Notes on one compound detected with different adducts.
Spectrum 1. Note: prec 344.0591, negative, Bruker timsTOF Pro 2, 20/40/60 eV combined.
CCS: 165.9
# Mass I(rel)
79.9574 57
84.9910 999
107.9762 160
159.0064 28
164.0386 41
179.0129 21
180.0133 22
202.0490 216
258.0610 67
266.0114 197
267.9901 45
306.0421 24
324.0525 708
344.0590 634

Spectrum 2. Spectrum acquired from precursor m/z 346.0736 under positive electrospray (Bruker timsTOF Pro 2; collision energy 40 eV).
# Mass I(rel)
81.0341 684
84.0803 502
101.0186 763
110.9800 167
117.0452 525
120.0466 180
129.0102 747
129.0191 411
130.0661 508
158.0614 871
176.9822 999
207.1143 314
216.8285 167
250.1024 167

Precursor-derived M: 345.0664 from 344.0591 as [M-H]-; 345.0663 from 346.0736 as [M+H]+.
1. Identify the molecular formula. C12H15F4NO4S
2. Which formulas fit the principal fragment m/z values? from the [M+H]+ precursor, 84.0803 C5H10N+
3. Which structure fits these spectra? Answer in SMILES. c1(S(=O)(=O)NCCC(O)CC)c(F)cccc1OC(F)(F)F
